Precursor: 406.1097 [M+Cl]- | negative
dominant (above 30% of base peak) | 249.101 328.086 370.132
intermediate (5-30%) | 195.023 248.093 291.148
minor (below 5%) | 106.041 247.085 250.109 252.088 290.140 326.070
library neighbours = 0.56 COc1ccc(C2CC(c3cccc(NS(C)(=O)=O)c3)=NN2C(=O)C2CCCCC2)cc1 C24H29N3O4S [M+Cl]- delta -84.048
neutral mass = 371.1416
candidate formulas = C11H24ClFN7O2P (+0.4 ppm), C18H21N5O2S (-3.5 ppm), C18H18F5N3 (-4.8 ppm); 38 CHNOPSFCl formulas within 5 ppm
formula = C18H21N5O2S
fragments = 370.132 C18H20N5O2S-, 291.148 C17H17N5-
smiles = Cc1ncc(-c2ccnc(Nc3ccc(S(C)(=O)=O)cc3)n2)n1C(C)C
instrument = Orbitrap ID-X, MSn scans merged into one pseudo-MS2
collision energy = merged NCE 15/20/40/60
